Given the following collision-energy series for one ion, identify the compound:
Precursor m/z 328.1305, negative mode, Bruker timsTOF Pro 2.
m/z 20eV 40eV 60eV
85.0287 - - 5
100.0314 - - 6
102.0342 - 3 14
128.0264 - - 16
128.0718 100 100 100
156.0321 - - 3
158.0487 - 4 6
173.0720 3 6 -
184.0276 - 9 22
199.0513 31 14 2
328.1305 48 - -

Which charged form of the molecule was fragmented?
[M-H]-
From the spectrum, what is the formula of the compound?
C17H19N3O4
Tentative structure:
Cn1nc(CC(=O)N2CCC(C)(C(=O)O)C2)c2ccccc2c1=O
